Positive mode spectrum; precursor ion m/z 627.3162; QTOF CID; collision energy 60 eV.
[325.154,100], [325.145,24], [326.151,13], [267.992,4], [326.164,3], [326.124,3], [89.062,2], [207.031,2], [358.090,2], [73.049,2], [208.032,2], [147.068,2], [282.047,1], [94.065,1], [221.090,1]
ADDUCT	[2M+Na]+
FORMULA	C17H22N2O3
NAME	2-[1-(3,4-dihydro-2H-1-benzopyran-3-carbonyl)piperidin-4-yl]acetamide
SMILES	NC(=O)CC1CCN(C(=O)C2COc3ccccc3C2)CC1
